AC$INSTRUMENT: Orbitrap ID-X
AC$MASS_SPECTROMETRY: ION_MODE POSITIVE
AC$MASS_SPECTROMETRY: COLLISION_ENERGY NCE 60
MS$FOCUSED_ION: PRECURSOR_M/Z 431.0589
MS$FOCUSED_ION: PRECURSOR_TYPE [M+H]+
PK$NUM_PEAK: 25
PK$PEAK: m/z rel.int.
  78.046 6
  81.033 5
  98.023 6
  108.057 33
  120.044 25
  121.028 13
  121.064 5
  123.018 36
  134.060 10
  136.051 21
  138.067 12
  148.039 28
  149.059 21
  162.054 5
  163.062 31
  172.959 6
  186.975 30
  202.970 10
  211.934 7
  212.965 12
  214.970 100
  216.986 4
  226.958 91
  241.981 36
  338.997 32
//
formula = C20H19BrN2O4
smiles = COc1cc(OC)c(C=NN2C(=O)C3C(C2=O)C2C=CC3C23CC3)cc1Br
